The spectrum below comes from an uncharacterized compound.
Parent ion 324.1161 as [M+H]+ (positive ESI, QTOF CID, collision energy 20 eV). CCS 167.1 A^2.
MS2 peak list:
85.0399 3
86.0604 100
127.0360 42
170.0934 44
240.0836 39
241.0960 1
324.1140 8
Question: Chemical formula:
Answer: C15H15F2N3O3
Question: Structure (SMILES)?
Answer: Cc1noc(C2COCCN2C(=O)Cc2ccc(F)cc2F)n1
